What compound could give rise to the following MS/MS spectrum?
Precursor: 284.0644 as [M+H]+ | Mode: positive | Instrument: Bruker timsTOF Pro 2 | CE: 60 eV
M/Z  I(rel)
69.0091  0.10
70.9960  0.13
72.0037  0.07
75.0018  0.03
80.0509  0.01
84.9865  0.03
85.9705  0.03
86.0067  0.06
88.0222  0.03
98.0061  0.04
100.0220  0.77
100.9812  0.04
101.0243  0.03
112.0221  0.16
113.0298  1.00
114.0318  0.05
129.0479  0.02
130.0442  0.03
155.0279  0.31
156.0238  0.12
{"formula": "C10H13N5OS2", "smiles": "CCc1nnc(NC(=O)NCc2cnc(C)s2)s1"}
